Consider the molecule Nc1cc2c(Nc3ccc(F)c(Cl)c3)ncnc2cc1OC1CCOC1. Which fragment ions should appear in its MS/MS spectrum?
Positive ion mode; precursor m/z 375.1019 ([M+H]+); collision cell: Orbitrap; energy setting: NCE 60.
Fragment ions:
peak_mz | 135.055 | 160.050 | 269.083 | 270.091 | 277.065 | 278.049 | 288.033 | 305.060
rel. int. | 0.03 | 0.05 | 0.16 | 0.06 | 0.04 | 0.02 | 0.03 | 1.00
annotation | - | C8H6N3O+ | C14H10FN4O+ | - | C13H11ClFN4+ | - | C14H8ClFN3O+ | C14H11ClFN4O+
